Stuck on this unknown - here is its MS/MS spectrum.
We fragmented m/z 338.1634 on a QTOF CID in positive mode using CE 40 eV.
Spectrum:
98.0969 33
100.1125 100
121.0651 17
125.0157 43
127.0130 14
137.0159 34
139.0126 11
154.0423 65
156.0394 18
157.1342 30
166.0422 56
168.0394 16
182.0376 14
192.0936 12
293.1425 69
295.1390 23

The [M+H]+ assignment implies a neutral mass of 338.1634 - 1.0073 = 337.1561 Da.
Elemental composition C17H24ClN3O2 (+1.2 ppm, RDBE 7), picked from 37 formulas within 10 ppm.
Reading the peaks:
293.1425 C16H22ClN2O+, loss of formamide (or NH3 + CO) (CH3NO)
166.0422 C9H9ClN+, loss of C8H16N2O2
157.1342 C8H17N2O+, loss of C9H8ClNO
154.0423 C8H9ClN+, loss of C9H16N2O2
137.0159 C8H6Cl+, loss of C9H19N3O2
125.0157 C7H6Cl+, loss of C10H19N3O2; chlorobenzyl
121.0651 C8H9O+, loss of C9H16ClN3O
100.1125 C6H14N+, loss of C11H11ClN2O2
98.0969 C6H12N+, loss of C11H13ClN2O2
Assign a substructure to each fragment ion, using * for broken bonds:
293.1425 *C(C)(NCC(=O)N1CCCC(C)C1)c1cccc(Cl)c1
166.0422 *CNC(*)(C)c1cccc(Cl)c1
157.1342 *NCC(=O)N1CCCC(C)C1
154.0423 *NC(*)(C)c1cccc(Cl)c1
The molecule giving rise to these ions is CC1CCCN(C(=O)CNC(C)(C(N)=O)c2cccc(Cl)c2)C1 (C17H24ClN3O2).
